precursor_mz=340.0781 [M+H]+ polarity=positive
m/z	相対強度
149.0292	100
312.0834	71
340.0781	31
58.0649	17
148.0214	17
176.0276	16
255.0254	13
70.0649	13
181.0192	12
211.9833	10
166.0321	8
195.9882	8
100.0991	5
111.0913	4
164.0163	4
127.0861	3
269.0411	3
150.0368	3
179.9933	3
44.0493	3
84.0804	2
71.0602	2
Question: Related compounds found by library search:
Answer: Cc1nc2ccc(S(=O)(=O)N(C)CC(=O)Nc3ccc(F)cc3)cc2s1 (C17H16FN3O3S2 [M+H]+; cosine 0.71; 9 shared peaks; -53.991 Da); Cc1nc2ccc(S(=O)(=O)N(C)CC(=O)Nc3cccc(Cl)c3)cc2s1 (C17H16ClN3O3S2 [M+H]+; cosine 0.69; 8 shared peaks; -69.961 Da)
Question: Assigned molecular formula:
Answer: C14H17N3O3S2
Question: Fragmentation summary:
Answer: 312.0834 C13H18N3O2S2+, 255.0254 C10H11N2O2S2+, 211.9833 C8H6NO2S2+, 195.9882 C8H6NOS2+, 149.0292 C8H7NS+, 148.0214 C8H6NS+, 70.0649 C4H8N+, 58.0649 C3H8N+
Question: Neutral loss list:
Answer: CO (carbon monoxide) to 312.0834
Question: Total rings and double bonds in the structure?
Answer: 8
Question: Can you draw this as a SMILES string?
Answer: c1c(S(=O)(=O)N2CCNC(=O)C2CC)ccc2nc(C)sc12
Question: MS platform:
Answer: Orbitrap ID-X
Question: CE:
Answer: NCE 20/30/60 merged
